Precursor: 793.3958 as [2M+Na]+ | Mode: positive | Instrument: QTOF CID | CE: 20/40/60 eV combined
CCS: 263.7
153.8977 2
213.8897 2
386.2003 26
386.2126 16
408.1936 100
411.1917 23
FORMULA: C18H31N3O4S
PRECURSOR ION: C36H62N6NaO8S2+
